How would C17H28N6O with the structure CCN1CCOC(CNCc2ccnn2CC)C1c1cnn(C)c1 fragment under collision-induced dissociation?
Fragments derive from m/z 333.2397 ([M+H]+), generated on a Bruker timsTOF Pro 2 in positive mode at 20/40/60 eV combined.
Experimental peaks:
MZ:72.0814, I:18, ann:C4H10N+
MZ:81.0453, I:19, ann:C4H5N2+
MZ:95.0608, I:7, ann:C5H7N2+
MZ:96.0683, I:2, ann:C5H8N2+
MZ:109.0764, I:40, ann:C6H9N2+
MZ:125.0714, I:27, ann:C6H9N2O+
MZ:138.1029, I:34, ann:C7H12N3+
MZ:196.1450, I:100, ann:C10H18N3O+
MZ:208.1449, I:4, ann:C11H18N3O+
MZ:215.1294, I:3, ann:C12H15N4+
MZ:333.2404, I:3, ann:C17H29N6O+
